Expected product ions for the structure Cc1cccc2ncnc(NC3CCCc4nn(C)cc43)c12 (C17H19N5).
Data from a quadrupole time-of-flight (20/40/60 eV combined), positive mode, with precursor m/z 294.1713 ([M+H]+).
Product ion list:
(77.039,3),(89.039,3),(93.058,2),(94.066,8),(108.081,2),(116.050,7),(120.069,3),(133.076,3),(135.092,90),(143.061,20),(160.088,100)
